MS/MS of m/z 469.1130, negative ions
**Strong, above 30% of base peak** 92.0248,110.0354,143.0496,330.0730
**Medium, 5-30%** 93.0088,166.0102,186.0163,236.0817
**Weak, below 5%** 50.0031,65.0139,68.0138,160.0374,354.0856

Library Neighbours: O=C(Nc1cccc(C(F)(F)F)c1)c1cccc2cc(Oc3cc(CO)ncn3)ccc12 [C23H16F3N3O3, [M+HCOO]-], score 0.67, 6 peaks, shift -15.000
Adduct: [M+HCOO]-
Candidate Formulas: C14H26ClFO11 (+0.1 ppm), C22H15F3N4O2 (+0.2 ppm), C21H22F2O5S (-1.9 ppm), C15H27ClF2O7S (+3.3 ppm), C19H17ClN8O2 (-3.5 ppm); 124 CHNOPSFCl formulas within 5 ppm
Formula: C22H15F3N4O2
Fragments: 166.0102 C8H2F2NO-, 160.0374 C7H5F3N-, 143.0496 C10H7O-, 110.0354 C4H4N3O-, 93.0088 C4HN2O-, 92.0248 C4H2N3-, 65.0139 C3HN2-
Groups: amide, benzene ring, pyrimidine, trifluoromethyl
Smiles: Nc1nccc(Oc2ccc3c(C(=O)Nc4cccc(C(F)(F)F)c4)cccc3c2)n1
Instrument: Orbitrap ID-X
Collision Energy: NCE 60%
